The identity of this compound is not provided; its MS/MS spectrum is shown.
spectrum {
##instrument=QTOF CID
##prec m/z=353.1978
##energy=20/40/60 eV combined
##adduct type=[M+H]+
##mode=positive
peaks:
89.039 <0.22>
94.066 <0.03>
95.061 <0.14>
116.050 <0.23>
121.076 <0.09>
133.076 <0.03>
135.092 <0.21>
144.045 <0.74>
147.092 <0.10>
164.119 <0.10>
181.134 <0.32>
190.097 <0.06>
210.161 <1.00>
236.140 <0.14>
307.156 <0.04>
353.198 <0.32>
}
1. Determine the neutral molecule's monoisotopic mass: 352.1899
2. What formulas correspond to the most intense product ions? 236.140 C12H18N3O2+, 210.161 C11H20N3O+, 181.134 C10H17N2O+, 147.092 C9H11N2+, 144.045 C9H6NO+, 135.092 C8H11N2+, 116.050 C8H6N+, 95.061 C5H7N2+
3. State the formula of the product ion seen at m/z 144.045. C9H6NO+
4. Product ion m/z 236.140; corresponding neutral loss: C8H7N
5. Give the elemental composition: C20H24N4O2
6. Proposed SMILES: CCOCC1CN(C(=O)c2cc3ccccc3[nH]2)CC1c1cnn(C)c1
